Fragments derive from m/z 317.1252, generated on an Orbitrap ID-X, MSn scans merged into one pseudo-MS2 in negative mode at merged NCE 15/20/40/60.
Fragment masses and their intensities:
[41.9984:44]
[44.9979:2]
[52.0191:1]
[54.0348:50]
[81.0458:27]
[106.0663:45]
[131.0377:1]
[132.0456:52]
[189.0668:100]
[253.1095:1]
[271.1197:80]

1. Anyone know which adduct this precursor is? [M+HCOO]-
2. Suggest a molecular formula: C14H16N4O2
3. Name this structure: 1-methyl-N-[2-methyl-5-(methylcarbamoyl)phenyl]-1H-pyrazole-5-carboxamide
4. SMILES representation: CNC(=O)c1ccc(C)c(NC(=O)c2ccnn2C)c1
